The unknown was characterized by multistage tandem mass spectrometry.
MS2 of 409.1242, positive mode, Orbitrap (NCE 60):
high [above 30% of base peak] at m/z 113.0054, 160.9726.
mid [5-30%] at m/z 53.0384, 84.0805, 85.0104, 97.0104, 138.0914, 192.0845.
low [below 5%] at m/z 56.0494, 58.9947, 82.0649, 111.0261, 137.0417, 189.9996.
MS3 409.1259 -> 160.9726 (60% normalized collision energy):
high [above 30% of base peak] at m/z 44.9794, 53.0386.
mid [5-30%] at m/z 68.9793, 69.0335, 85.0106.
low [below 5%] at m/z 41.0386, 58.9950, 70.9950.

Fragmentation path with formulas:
C19H25N2O4S2+ -(C14H20N2O2)-> C5H5O2S2+
1. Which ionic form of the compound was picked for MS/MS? [M+H]+
2. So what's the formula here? C19H24N2O4S2
3. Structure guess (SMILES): COc1ccc(NC(=O)C2CCCN(S(=O)(=O)c3ccc(C)s3)C2)cc1C
